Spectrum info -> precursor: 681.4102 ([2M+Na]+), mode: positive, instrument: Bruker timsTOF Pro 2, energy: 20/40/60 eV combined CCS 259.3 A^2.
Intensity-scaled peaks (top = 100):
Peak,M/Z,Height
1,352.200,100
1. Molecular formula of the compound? C19H27N3O2
2. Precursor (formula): C38H54N6NaO4+
